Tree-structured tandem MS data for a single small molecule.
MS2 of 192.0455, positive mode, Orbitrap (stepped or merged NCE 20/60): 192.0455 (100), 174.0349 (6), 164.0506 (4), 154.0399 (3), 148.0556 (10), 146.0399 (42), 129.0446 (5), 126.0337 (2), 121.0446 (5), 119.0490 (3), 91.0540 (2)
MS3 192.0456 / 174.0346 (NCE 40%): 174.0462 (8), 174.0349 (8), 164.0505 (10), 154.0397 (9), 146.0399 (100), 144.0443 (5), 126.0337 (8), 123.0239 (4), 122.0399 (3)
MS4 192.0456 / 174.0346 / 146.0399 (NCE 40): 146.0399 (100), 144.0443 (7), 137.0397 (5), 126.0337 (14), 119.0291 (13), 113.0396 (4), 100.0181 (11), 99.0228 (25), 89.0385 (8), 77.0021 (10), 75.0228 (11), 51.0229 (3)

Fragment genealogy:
C10H7FNO2+, minus H2O gives C10H5FNO+, minus CO gives C9H5FN+
- Which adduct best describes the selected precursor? [M+H]+
- Which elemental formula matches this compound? C10H6FNO2
- Best-matching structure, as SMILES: O=C(O)c1ccc(F)c2ccncc12
